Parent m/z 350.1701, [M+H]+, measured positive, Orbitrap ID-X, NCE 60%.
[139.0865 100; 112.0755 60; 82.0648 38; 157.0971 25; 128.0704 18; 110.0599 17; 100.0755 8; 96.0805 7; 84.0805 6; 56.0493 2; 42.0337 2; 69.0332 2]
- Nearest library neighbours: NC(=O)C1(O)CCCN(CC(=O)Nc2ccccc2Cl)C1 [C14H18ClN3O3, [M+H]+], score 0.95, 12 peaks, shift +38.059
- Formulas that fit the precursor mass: C17H23N3O5 (-2.7 ppm), C16H26F2NO3P (+2.8 ppm), C10H23N9O3S (-4.7 ppm), C13H24F5N3S (+4.9 ppm); 26 CHNOPSFCl formulas within 5 ppm
- Predicted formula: C17H23N3O5
- Fragmentation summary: 157.0971 C7H13N2O2+; 139.0865 C7H11N2O+; 128.0704 C6H10NO2+; 112.0755 C6H10NO+; 82.0648 C5H8N+
- rdbe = 8
- Structure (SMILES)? NC(=O)C1(O)CCCN(CC(=O)N(C)c2ccccc2C(=O)OC)C1
